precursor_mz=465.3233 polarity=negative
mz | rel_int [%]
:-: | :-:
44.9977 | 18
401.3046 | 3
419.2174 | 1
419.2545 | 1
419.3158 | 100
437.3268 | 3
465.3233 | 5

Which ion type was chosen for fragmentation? [M+HCOO]-. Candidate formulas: C23H45FO5 (0.0 ppm), C24H49FS2 (-2.1 ppm), C26H44O4 (+2.7 ppm); 10 CHNOPSFCl formulas within 5 ppm. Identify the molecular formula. C26H44O4. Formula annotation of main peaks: 419.3158 C26H43O4-; 401.3046 C26H41O3-; 44.9977 CHO2-. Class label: Lipids and lipid-like molecules > Steroids and steroid derivatives > Bile acids, alcohols and derivatives. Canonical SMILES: CCC1C(O)C2C3CCC(C(C)CCC(=O)O)C3(C)CCC2C2(C)CCC(O)CC12. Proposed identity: Obeticholic acid. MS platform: Orbitrap ID-X, MSn scans merged into one pseudo-MS2. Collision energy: stepped or merged NCE 15/20/40/60.
